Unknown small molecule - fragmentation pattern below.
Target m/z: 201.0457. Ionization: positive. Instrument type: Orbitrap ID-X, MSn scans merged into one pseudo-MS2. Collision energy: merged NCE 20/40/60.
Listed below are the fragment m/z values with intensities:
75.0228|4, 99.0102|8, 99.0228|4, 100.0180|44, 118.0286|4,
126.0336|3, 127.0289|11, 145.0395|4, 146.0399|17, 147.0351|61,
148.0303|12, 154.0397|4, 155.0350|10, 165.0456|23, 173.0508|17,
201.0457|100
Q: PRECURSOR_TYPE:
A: [M+H-H2O]+
Q: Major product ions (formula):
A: 173.0508 C10H6FN2+, 75.0228 C6H3+
Q: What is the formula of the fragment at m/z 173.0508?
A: C10H6FN2+
Q: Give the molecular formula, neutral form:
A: C11H7FN2O2
Q: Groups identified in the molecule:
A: carboxylic acid; benzene ring; pyrimidine; aryl fluoride
Q: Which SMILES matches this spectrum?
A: n1cccnc1-c1cccc(F)c1C(=O)O
